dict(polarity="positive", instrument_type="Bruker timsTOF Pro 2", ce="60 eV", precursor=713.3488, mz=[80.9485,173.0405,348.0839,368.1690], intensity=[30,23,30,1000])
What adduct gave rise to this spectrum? [2M+Na]+. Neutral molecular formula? C17H23N5O3.
